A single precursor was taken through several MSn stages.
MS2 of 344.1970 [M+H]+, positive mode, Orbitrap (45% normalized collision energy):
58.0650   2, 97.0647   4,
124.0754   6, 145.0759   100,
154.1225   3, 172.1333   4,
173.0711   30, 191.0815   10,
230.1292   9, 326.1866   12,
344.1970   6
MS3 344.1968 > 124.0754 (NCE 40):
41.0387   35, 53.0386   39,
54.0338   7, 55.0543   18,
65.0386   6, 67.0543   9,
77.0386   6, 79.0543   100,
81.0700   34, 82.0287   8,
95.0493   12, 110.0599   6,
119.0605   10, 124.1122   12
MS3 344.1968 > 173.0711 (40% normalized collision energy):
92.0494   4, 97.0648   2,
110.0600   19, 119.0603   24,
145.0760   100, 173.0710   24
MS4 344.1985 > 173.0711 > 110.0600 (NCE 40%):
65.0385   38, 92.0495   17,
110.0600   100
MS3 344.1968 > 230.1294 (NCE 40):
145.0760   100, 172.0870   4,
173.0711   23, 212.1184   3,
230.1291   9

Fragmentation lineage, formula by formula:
C19H26N3O3+ -(C12H16N2O2)-> C7H10NO+
C19H26N3O3+ -(C9H17NO2)-> C10H9N2O+ -(C4HN)-> C6H8NO+
C19H26N3O3+ -(C6H10O2)-> C13H16N3O+
- Neutral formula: C19H25N3O3
- Predicted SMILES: Cc1cccn2cc(CC(=O)N3CC(C)OC4(CCOCC4)C3)nc12
- Best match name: 1-{2-methyl-1,9-dioxa-4-azaspiro[5.5]undecan-4-yl}-2-{8-methylimidazo[1,2-a]pyridin-2-yl}ethan-1-one
